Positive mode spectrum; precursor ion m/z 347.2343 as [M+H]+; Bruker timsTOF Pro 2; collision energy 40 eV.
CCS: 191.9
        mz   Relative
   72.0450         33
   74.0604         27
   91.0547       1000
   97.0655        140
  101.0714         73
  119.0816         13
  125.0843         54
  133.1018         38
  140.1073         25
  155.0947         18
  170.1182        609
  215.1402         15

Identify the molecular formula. C20H30N2O3. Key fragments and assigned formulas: 170.1182 C9H16NO2+, 125.0843 C7H11NO+, 101.0714 C4H9N2O+, 97.0655 C6H9O+, 91.0547 C7H7+. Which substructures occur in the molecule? amide; tertiary amine; benzene ring; morpholine. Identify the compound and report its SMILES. CCCC(NC(=O)CN1CCOC2(CCOCC2)C1)c1ccccc1.
